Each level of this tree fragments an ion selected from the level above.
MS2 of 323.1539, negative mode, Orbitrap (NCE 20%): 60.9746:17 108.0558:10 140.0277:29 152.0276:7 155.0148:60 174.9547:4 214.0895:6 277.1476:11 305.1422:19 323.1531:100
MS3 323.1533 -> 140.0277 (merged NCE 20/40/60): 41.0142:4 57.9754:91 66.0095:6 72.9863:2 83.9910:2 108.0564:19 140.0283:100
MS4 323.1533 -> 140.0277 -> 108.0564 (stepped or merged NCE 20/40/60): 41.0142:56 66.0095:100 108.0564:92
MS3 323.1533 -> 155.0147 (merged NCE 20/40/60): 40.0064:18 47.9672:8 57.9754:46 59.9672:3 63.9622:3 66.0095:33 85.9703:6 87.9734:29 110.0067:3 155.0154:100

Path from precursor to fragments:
C15H23N4O2S- -(C10H17NO2)-> C5H6N3S- -(S)-> C5H6N3-
Give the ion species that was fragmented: [M-H]-
Assigned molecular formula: C15H24N4O2S
Elucidated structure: CC1CCCC(NC(=O)C[S+]([O-])c2n[nH]c(C3CC3)n2)C1C
